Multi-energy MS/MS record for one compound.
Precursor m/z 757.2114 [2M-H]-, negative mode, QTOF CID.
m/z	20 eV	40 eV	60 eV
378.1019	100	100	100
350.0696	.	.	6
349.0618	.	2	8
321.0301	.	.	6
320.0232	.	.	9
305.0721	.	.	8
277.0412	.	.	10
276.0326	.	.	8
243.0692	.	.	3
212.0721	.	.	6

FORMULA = C18H21NO6S
SMILES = c1(S(=O)(=O)Nc2cccc(C(=O)O)c2)cc(OCC)c(C)cc1OCC
